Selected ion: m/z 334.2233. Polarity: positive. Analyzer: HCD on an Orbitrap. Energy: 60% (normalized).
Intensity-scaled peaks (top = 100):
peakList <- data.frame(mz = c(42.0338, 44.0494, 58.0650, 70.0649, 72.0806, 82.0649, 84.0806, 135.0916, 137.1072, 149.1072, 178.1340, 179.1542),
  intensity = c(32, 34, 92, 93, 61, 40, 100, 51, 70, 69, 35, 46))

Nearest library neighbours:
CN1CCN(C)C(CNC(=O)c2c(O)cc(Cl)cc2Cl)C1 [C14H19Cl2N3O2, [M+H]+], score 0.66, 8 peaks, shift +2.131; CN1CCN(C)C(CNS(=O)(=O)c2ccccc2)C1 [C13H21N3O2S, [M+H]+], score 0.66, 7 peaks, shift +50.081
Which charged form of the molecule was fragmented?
[M+H]+
Molecule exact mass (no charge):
333.2165
Possible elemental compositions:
C17H35NOS2 (+0.1 ppm), C12H28ClN9 (+1.2 ppm), C17H27N5O2 (-1.4 ppm), C16H31NO6 (+2.7 ppm), C14H28FN5O3 (-4.8 ppm); 6 CHNOPSFCl formulas within 5 ppm
Q: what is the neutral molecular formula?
C17H27N5O2
Which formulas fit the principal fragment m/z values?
179.1542 C11H19N2+, 149.1072 C9H13N2+, 137.1072 C8H13N2+, 135.0916 C8H11N2+, 84.0806 C5H10N+, 72.0806 C4H10N+, 70.0649 C4H8N+, 58.0650 C3H8N+
Elucidated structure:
COC(C)c1noc(CN2CCCN(C3CCC(C#N)C3)CC2)n1
